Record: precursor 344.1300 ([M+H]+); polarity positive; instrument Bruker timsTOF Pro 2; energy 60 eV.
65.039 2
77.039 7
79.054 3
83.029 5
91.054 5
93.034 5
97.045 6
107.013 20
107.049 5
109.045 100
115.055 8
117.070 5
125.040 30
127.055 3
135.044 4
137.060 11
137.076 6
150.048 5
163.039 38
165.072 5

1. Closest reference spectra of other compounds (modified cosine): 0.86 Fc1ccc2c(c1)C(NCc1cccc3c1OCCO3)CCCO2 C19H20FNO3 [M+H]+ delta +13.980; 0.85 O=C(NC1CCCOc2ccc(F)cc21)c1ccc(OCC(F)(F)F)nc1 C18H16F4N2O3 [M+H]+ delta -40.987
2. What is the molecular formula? C19H18FNO4
3. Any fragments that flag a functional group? 109.045 = fluorobenzyl; 77.039 = phenyl
4. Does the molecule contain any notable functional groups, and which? amide; benzene ring; aryl fluoride
5. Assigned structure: O=C(NC1CCCOc2ccc(F)cc21)c1cccc2c1OCCO2
